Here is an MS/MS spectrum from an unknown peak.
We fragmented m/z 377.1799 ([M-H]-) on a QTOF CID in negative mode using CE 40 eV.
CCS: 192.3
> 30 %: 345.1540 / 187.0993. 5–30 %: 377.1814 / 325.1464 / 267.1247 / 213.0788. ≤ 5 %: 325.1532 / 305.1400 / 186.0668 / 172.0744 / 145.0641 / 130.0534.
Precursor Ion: C19H23F2N4O2-
Neutral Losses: CH4O (methanol) to 345.1540
Formula: C19H24F2N4O2
Rdbe: 9
Groups: amide, methoxy, aniline nitrogen, benzene ring, pyrazole
Smiles: COC1(C(=O)Nc2cccc(Nc3cnn(C)c3)c2)CCC(C(F)F)CC1
